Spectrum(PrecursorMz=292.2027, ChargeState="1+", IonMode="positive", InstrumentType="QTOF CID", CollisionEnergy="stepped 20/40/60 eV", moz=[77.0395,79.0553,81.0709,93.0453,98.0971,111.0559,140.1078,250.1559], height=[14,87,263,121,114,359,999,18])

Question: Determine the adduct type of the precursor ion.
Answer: [M+H]+
Question: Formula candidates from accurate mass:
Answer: C16H25N3O2 (+2.6 ppm), C14H30NO3P (-3.1 ppm), C13H29N3O2S (-9.0 ppm); 9 CHNOPSFCl formulas within 10 ppm
Question: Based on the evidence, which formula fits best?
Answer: C16H25N3O2
Question: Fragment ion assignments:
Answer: 140.1078 C8H14NO+; 111.0559 C5H7N2O+; 98.0971 C6H12N+; 93.0453 C5H5N2+; 81.0709 C6H9+
Question: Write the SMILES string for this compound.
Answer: CC(=O)NC1CCC(Nc2cccnc2OC(C)C)CC1
